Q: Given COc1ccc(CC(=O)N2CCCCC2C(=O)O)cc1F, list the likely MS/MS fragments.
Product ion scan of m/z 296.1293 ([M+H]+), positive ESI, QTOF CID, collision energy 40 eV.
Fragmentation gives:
>30%: m/z 84.081 [C5H10N+] / 139.056 [C8H8FO+]
5-30%: m/z 130.087 [C6H12NO2+]
<5%: m/z 77.039 [C6H5+] / 105.034
CCS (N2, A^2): 166.9
